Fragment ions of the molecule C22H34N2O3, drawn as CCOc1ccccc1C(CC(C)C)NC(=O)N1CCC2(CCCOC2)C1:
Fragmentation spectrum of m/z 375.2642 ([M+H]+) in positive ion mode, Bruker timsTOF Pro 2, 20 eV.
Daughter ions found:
135.0811 100 C9H11O+
168.1025 10 C9H14NO2+
185.1291 52 C9H17N2O2+
191.1439 20 C13H19O+
253.1916 13 C14H25N2O2+
375.2652 22 C22H35N2O3+
